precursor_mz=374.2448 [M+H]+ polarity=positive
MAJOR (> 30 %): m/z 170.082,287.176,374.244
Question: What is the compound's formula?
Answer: C21H31N3O3
Question: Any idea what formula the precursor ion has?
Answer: C21H32N3O3+
Question: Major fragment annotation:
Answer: 287.176 C17H23N2O2+; 170.082 C8H12NO3+
Question: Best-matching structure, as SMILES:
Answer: CCC1CN(C(=O)CCC(=O)N2CCOCC2)CCN1Cc1ccccc1
Question: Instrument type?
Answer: Bruker timsTOF Pro 2
Question: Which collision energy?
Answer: 20 eV
Question: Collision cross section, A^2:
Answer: 186.3
